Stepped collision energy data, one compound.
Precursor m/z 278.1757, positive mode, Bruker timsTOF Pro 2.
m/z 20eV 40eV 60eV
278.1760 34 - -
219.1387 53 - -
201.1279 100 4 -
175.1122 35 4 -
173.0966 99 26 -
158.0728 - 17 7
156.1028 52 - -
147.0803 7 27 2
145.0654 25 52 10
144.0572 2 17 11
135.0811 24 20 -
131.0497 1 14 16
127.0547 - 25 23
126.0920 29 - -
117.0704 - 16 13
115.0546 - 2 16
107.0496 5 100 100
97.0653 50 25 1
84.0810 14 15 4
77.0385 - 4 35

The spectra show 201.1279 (C14H17O+) as the strongest signal at low energy, with 107.0496 (C7H7O+) taking its place at high energy.
Adduct: [M+H]+
Fragments: 219.1387 C14H19O2+; 201.1279 C14H17O+; 175.1122 C12H15O+; 173.0966 C12H13O+; 158.0728 C11H10O+; 156.1028 C8H14NO2+; 147.0803 C10H11O+; 145.0654 C10H9O+
Formula: C16H23NO3
Smiles: CCOc1ccc(C2(CNC(C)=O)CCOCC2)cc1
